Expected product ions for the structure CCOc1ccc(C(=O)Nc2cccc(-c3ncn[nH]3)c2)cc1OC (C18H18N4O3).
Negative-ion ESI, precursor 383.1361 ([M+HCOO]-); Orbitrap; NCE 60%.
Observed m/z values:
Ion m/z, Rel. Int. %
105.0222, 33
108.0219, 59
109.0297, 61
158.0601, 77
173.0836, 17
185.0473, 100
249.0781, 16
279.0889, 18
292.0613, 16
293.0690, 54
307.0847, 27
308.0924, 20
